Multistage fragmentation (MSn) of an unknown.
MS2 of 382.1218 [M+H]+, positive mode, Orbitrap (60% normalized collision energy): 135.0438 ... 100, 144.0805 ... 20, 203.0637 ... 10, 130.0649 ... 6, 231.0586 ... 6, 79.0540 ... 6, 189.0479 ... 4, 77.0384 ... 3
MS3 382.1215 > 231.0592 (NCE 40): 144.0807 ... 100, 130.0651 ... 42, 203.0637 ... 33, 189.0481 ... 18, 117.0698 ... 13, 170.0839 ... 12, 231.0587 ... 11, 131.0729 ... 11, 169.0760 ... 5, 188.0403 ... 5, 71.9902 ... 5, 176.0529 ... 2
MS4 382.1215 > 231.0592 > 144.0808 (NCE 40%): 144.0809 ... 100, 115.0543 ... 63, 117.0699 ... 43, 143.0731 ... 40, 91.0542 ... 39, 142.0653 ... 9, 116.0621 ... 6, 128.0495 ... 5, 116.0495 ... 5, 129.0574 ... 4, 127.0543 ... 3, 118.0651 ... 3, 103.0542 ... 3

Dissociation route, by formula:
C20H20N3O3S+ -(C8H9NO2)-> C12H11N2OS+
Which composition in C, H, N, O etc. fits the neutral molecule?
C20H19N3O3S
Putative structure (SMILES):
Cc1ccccc1-n1ccnc1SCC(=O)NCc1ccc2c(c1)OCO2
